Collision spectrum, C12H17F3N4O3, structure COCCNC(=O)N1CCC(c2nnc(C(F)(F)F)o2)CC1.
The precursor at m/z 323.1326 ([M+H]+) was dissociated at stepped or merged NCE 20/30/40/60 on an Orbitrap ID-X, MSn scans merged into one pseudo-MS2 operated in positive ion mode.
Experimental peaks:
strong (>30%): 95.0491 [C6H7O+] 205.0585 [C8H8F3N2O+] 222.0849 [C8H11F3N3O+] 266.0747 291.1064 [C11H14F3N4O2+] 323.1323 [C12H18F3N4O3+]
medium (5-30%): 56.0494 [C3H6N+] 67.0541 [C5H7+] 80.0494 [C5H6N+] 82.0650 [C5H8N+] 95.0729 109.0760 [C6H9N2+] 110.0600 [C6H8NO+] 110.0838 [C6H10N2+] 180.1133 248.0642 [C9H9F3N3O2+]
